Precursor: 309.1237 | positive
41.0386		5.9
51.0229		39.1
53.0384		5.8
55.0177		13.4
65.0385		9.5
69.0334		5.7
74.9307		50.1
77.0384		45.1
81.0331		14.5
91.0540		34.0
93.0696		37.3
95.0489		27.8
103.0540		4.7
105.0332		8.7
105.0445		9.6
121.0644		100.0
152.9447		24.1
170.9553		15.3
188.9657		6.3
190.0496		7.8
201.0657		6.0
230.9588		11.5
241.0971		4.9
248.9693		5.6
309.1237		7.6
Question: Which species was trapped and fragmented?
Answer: [M+H-H2O]+
Question: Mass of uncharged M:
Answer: 326.1267
Question: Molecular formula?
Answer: C18H18N2O4
Question: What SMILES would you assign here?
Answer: CC(O)(CNC(=O)c1cc(-c2ccccc2)on1)Cc1ccco1
Question: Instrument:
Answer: Orbitrap ID-X, MSn scans merged into one pseudo-MS2
Question: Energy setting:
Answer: stepped or merged NCE 15/20/40/60
